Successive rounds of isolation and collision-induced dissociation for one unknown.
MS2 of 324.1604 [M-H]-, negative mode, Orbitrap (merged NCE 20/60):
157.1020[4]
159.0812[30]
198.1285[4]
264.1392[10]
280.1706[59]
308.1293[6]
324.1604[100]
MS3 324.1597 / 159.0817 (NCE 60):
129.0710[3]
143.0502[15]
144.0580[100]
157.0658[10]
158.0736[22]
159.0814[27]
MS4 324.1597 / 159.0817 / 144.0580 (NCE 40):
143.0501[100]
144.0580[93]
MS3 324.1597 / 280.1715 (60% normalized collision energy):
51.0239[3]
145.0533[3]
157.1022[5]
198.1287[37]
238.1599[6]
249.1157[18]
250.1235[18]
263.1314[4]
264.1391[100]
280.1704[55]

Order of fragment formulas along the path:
C20H22NO3-, minus CO2 gives C19H22NO-
1. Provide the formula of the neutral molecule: C20H23NO3
2. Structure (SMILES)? Cc1cc(C)c(-c2c(O)[nH]c3c(c2=O)C(=O)CC(C)(C)C3)c(C)c1
